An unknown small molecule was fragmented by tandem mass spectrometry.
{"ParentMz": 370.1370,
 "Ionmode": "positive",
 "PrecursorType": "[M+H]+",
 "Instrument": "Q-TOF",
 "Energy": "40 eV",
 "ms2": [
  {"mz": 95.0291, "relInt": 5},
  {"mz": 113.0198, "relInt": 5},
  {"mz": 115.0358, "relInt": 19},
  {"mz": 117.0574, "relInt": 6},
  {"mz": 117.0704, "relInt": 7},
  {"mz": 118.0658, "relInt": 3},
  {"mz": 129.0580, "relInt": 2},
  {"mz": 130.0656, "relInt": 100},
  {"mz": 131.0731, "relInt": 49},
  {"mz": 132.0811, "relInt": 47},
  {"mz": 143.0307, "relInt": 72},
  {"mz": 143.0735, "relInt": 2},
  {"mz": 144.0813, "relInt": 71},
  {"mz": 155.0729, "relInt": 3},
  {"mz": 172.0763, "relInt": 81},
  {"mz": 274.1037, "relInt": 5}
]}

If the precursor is [M+H]+, then M = 370.1370 - 1.0073 = 369.1297 Da.
Q: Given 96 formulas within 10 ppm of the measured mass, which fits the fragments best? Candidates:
C13H17F2N9S +0.4 ppm, 100%
C17H18F3N3O3 -0.8 ppm, 100%
C20H17F2N3O2 +2.3 ppm, 100%
Candidates C20H17F2N3O2 and C13H17F2N9S share identical fragment coverage; final call C20H17F2N3O2 (+2.3 ppm, RDBE 13).
Formulas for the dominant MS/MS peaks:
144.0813 C10H10N+, loss of C10H8F2N2O2
143.0307 C7H5F2O+, loss of C13H13N3O
132.0811 C9H10N+, loss of C11H8F2N2O2
131.0731 C9H9N+, loss of C11H9F2N2O2
130.0656 C9H8N+, loss of C11H10F2N2O2
Correct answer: O=C(COc1ccc(F)cc1F)N1CC(n2cccn2)Cc2ccccc21 with formula C20H17F2N3O2
